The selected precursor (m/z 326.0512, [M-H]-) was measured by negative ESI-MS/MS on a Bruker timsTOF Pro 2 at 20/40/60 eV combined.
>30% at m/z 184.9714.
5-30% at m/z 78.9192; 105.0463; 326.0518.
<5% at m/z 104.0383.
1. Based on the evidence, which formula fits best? C13H18BrN3O2
2. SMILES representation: COCC1(NC(=O)Nc2ccnc(C)c2Br)CCC1
